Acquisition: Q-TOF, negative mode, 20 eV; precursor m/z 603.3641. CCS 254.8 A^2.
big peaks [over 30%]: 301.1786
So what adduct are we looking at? [2M-H]-. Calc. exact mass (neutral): 302.1855. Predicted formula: C15H22N6O. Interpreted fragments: 301.1786 C15H21N6O-.
